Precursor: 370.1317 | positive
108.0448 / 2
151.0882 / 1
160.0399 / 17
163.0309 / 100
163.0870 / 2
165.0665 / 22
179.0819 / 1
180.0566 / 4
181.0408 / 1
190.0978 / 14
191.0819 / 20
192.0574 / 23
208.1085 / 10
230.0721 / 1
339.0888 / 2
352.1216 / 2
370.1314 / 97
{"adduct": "[M+H]+", "formula": "C18H16FN5O3", "fragments": "208.1085 C10H14N3O2+; 192.0574 C9H7FN3O+; 191.0819 C10H11N2O2+; 190.0978 C10H12N3O+; 163.0309 C8H4FN2O+", "smiles": "CNC(=O)c1ncoc1C1C2CC1N(C(=O)c1cc(F)cc3[nH]cnc13)C2", "instrument": "Bruker timsTOF Pro 2", "collision_energy": "20 eV", "ccs": "176.8"}
